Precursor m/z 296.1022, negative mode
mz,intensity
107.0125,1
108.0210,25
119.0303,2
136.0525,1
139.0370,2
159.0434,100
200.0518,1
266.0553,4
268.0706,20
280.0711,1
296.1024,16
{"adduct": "[M-H]-", "formula": "C14H14F3N3O", "smiles": "CCn1nccc1NC(=O)c1ccc(C)c(C(F)(F)F)c1", "instrument": "Bruker timsTOF Pro 2", "collision_energy": "40 eV", "ccs": "165.2"}
